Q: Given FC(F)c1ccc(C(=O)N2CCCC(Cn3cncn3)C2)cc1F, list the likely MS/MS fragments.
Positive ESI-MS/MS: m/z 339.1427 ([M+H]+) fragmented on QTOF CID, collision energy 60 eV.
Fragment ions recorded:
m/z intensidad asignación
145.0266 100 C7H4F3+
173.0216 49 C8H4F3O+
127.0362 8
125.0202 4 C7H3F2+
95.0297 3 C6H4F+
